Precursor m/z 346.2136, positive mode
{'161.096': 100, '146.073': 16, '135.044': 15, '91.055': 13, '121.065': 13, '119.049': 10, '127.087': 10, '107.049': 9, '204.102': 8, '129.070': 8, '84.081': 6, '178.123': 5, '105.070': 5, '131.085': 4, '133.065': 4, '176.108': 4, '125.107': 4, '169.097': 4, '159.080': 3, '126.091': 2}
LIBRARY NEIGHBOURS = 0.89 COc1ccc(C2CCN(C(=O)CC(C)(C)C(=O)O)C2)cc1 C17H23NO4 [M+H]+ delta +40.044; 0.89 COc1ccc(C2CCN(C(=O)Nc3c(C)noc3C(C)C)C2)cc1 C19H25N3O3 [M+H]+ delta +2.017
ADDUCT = [M+H]+
CANDIDATE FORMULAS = C12H27N9OS (+1.1 ppm), C19H27N3O3 (+3.1 ppm), C14H27F4N3O2 (+6.9 ppm); 26 CHNOPSFCl formulas within 10 ppm
FORMULA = C19H27N3O3
FRAGMENTS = 161.096 C11H13O+; 127.087 C6H11N2O+; 121.065 C8H9O+; 119.049 C8H7O+; 91.055 C7H7+
DIAGNOSTIC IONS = 91.055 = benzyl/tropylium; 84.081 = tetrahydropyridinium (piperidine type)
NAME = N-(1-acetylpiperidin-4-yl)-3-(4-methoxyphenyl)pyrrolidine-1-carboxamide
SMILES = c1cc(OC)ccc1C1CCN(C(=O)NC2CCN(C(C)=O)CC2)C1
INSTRUMENT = Bruker timsTOF Pro 2
COLLISION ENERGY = 40 eV
CCS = 186.0
